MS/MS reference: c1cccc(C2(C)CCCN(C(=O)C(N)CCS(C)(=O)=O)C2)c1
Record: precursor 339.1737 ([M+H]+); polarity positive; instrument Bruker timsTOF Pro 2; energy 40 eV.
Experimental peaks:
ms2 = [
    (176.1439,1000),
    (91.0547,477),
    (117.0704,201),
    (159.1177,164),
    (81.0708,148),
    (105.0703,109),
    (98.0972,28),
    (136.0430,26),
    (242.1553,21)
]
Collision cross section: 176.8
